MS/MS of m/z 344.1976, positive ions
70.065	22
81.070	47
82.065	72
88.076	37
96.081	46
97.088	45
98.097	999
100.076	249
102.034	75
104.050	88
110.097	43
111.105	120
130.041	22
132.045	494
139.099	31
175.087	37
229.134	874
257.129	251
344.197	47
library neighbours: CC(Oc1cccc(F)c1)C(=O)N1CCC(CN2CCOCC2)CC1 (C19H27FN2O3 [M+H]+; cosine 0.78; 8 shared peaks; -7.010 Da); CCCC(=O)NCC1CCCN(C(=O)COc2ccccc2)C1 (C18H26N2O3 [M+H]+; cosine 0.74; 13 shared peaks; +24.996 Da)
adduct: [M+H]+
formula: C19H25N3O3
fragments: 229.134 C14H17N2O+, 132.045 C8H6NO+, 98.097 C6H12N+
smiles: N#Cc1cccc(OCC(=O)N2CCC(CN3CCOCC3)CC2)c1
instrument: Bruker timsTOF Pro 2
collision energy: 40 eV
ccs: 177.6
